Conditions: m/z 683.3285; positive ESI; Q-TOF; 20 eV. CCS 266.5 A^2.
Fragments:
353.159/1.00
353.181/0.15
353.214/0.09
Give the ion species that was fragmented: [2M+Na]+
What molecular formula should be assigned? C17H22N4O3
